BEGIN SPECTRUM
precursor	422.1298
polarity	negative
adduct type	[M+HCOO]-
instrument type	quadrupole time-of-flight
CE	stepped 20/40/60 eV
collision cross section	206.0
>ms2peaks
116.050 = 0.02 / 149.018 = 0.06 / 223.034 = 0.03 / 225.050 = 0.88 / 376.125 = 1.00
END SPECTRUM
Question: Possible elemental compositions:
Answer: C14H18F3N5O4 (+1.3 ppm), C20H19N5OS (+1.5 ppm), C14H24ClN5O3S (+7.3 ppm), C12H26ClFN3O5P (+8.8 ppm), C15H17ClFN9 (+9.7 ppm); 101 CHNOPSFCl formulas within 10 ppm
Question: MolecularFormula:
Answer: C20H19N5OS
Question: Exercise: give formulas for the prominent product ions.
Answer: 376.125 C20H18N5OS-; 225.050 C13H9N2S-; 223.034 C13H7N2S-; 149.018 C7H5N2S-
Question: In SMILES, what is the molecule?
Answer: O=C(NCCCn1ccnc1)c1cn(-c2ccccc2)nc1-c1cccs1
